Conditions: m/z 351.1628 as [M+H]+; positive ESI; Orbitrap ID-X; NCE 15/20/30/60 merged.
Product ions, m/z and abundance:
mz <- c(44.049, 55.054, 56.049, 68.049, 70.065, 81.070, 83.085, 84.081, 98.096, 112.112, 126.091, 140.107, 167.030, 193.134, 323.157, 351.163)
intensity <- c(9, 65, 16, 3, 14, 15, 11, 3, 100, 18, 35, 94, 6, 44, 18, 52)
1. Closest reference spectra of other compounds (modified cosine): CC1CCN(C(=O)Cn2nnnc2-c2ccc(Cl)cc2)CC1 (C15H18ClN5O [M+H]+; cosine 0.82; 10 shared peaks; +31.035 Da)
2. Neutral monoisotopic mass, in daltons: 350.1554
3. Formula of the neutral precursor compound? C17H20F2N4O2
4. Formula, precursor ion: C17H21F2N4O2+
5. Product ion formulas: 140.107 C8H14NO+; 126.091 C7H12NO+; 112.112 C7H14N+; 98.096 C6H12N+; 81.070 C6H9+; 70.065 C4H8N+; 56.049 C3H6N+; 55.054 C4H7+
6. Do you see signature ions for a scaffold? 84.081 = tetrahydropyridinium (piperidine type)
7. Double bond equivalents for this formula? 9
8. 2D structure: CC1CCCCN1C(=O)Cn1cc(COc2cc(F)cc(F)c2)nn1
